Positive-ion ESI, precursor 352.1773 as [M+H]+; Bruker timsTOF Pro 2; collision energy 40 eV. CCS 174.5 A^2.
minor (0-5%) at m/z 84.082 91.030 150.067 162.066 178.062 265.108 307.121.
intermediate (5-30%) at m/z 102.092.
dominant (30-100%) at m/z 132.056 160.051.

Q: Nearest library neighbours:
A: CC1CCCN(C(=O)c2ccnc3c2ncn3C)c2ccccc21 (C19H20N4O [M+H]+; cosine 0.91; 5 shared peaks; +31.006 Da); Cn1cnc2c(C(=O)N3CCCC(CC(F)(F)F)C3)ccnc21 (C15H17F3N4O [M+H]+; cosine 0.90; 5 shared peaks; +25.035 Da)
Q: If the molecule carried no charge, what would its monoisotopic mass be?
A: 351.1695
Q: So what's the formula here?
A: C19H21N5O2
Q: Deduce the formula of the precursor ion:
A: C19H22N5O2+
Q: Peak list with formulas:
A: 160.051 C8H6N3O+, 132.056 C7H6N3+, 102.092 C5H12NO+, 84.082 C5H10N+
Q: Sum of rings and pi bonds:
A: 12
Q: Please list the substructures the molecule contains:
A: amide; tertiary amine; benzene ring; pyridine; imidazole
Q: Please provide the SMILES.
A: CN(C)CC1CN(C(=O)c2ccnc3c2ncn3C)c2ccccc2O1
